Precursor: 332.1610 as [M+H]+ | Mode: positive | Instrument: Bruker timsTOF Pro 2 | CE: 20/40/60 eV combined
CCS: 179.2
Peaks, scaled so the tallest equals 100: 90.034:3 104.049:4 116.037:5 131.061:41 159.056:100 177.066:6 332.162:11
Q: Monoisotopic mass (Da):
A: 331.1532
Q: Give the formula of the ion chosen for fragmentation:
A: C17H22N3O4+
Q: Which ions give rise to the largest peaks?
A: 159.056 C9H7N2O+; 131.061 C8H7N2+; 116.037 C7H4N2+; 104.049 C7H6N+; 90.034 C6H4N+
Q: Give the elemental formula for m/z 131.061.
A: C8H7N2+
Q: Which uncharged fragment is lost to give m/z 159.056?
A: C8H15NO3
Q: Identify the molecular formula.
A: C17H21N3O4
Q: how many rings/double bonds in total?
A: 9
Q: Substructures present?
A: carboxylic acid; amide; benzene ring; imidazole
Q: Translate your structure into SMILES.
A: Cn1cnc2cc(C(=O)N(CCC(=O)O)CC3CCCO3)ccc21
